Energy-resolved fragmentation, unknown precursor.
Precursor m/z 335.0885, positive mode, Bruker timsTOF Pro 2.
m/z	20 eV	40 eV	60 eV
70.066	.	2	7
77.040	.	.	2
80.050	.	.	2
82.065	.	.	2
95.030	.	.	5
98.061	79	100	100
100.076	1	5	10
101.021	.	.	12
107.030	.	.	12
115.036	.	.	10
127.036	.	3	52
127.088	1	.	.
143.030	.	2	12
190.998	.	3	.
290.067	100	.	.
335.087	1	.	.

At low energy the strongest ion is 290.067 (C12H14F2NO3S+), but at high energy 98.061 (C5H8NO+) outgrows it.
Q: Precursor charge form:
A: [M+H]+
Q: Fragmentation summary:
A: 290.067 C12H14F2NO3S+, 127.036 C7H5F2+, 107.030 C7H4F+, 100.076 C5H10NO+, 98.061 C5H8NO+
Q: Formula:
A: C13H16F2N2O4S
Q: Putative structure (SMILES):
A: Cc1cc(S(=O)(=O)N2CCOC(C)C2C(N)=O)c(F)cc1F
Q: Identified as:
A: (2R,3S)-4-(2,4-difluoro-5-methylbenzenesulfonyl)-2-methylmorpholine-3-carboxamide
